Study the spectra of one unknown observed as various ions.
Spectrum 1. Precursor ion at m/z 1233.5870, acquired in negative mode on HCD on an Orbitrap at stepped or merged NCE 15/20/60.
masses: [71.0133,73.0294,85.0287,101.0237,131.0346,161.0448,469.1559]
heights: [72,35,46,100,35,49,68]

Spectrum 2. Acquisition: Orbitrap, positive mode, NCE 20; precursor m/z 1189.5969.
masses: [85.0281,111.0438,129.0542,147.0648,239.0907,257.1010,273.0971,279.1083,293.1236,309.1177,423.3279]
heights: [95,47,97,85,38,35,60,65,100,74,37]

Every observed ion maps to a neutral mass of 1188.5888 from 1233.5870 as [M+HCOO]-; 1188.5896 from 1189.5969 as [M+H]+.
Elemental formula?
C58H92O25
Peak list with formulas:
from the [M+HCOO]- precursor, 469.1559 C18H29O14-; 161.0448 C6H9O5-; 101.0237 C4H5O3-; 85.0287 C4H5O2-; 71.0133 C3H3O2-
How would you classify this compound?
Lipids and lipid-like molecules / Prenol lipids
Any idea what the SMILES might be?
C1(O)C(O)C(C)OC(OC2C(CO)OC(OCC3OC(OC(=O)C45CCC(=C)CC4C4=CCC6C7(C)CCC(OC8OCC(O)C(O)C8OC8OC(C)C(O)C(O)C8O)C(C)(C)C7CCC6(C)C4(C)CC5)C(O)C(O)C3O)C(O)C2O)C1O
What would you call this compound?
ciwujianoside B
Genus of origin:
Eleutherococcus
